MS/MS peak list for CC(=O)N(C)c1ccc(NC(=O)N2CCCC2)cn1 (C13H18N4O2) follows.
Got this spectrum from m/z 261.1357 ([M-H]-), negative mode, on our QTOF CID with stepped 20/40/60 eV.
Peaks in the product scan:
(261.1362 100) <C13H17N4O2->; (219.1253 55) <C11H15N4O->; (148.0518 32) <C7H6N3O->; (134.0361 13) <C6H4N3O->; (204.1026 8); (190.0620 8) <C9H8N3O2->; (160.0878 6) <C9H10N3->; (133.0279 4); (160.0150 2)
Collision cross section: 168.6
